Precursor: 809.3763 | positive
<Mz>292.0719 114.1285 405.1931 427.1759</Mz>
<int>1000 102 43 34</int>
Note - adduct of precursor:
[2M+H]+
From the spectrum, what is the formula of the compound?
C23H24N4O3
DBE:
14
What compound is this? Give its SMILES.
N1(C(=O)c2ccccc2NC(=O)c2n[nH]c3ccccc3c2=O)CC(C)CC(C)C1
Which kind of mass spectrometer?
Bruker timsTOF Pro 2
CE:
40 eV
Collision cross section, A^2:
274.0
